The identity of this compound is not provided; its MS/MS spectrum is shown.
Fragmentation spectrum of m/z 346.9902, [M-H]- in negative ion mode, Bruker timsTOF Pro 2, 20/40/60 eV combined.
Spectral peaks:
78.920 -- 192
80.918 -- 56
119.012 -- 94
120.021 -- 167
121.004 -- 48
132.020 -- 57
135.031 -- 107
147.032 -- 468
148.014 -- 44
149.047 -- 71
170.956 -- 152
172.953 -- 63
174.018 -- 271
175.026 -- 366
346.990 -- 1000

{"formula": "C12H9BrN6O2", "name": "N-(5-bromopyridin-2-yl)-2-{4-oxo-1H,2H,4H-pyrazolo[3,4-d]pyrimidin-1-yl}acetamide", "smiles": "O=C(Cn1[nH]cc2c(=O)ncnc1-2)Nc1ccc(Br)cn1"}
